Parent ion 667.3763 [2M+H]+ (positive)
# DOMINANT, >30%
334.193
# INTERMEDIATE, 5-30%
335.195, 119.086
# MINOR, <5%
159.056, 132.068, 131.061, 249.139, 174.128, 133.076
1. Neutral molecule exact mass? 333.1841
2. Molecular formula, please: C21H23N3O
3. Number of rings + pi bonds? 12
4. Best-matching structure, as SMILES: c1ccnc2[nH]cc(CC(=O)N(Cc3ccc(C)c(C)c3)C3CC3)c12
5. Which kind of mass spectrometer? Bruker timsTOF Pro 2
6. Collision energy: 60 eV
7. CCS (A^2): 254.6
